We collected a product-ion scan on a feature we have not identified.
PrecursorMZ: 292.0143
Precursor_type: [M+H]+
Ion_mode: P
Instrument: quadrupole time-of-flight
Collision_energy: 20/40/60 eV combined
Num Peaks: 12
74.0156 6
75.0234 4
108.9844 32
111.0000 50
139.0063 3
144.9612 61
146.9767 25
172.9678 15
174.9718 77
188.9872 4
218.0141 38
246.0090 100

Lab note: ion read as [M+H]+, so M = 292.0143 - 1.0073 = 291.0070 Da.
Exam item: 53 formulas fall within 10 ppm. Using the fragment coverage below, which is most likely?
C11H11Cl2NO4 +1.8 ppm, 96%
C10H11ClNO5P +2.4 ppm, 96%
C8H13ClF2NO2PS +3.1 ppm, 87%
C9H8Cl2FN5O -6.8 ppm, 76%
Equal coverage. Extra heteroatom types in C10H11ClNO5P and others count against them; C11H11Cl2NO4 stands (+1.8 ppm, RDBE 6).
Product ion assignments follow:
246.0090 C10H10Cl2NO2+, loss of formic acid (or H2O + CO) (CH2O2)
218.0141 C9H10Cl2NO+, loss of C2H2O3
174.9718 C7H5Cl2O+, loss of C4H7NO3
146.9767 C6H5Cl2+, loss of C5H7NO4
144.9612 C6H3Cl2+, loss of C5H9NO4
111.0000 C6H4Cl+, loss of C5H8ClNO4
108.9844 C6H2Cl+, loss of C5H10ClNO4
Annotated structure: 2-[2-(2,4-dichlorophenoxy)acetamido]propanoic acid (C11H11Cl2NO4), CC(NC(=O)COc1ccc(Cl)cc1Cl)C(=O)O
